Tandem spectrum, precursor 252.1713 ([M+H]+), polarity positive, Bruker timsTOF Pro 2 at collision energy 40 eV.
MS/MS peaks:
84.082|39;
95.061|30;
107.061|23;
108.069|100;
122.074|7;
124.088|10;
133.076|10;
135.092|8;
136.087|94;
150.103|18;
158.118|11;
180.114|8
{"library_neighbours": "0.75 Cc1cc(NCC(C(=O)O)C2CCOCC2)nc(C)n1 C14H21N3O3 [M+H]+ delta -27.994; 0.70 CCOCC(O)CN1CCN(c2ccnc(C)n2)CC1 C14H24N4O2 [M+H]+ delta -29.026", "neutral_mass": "251.1634", "candidate_formulas": "C10H22FN3O3 (-2.0 ppm), C13H21N3O2 (+2.6 ppm), C11H26NO3P (-4.0 ppm), C12H26ClNO2 (-4.7 ppm), C8H22ClN7 (+6.0 ppm)", "formula": "C13H21N3O2", "name": "{6,6-dimethyl-4-[(4-methylpyrimidin-2-yl)methyl]morpholin-2-yl}methanol", "smiles": "Cc1ccnc(CN2CC(CO)OC(C)(C)C2)n1"}
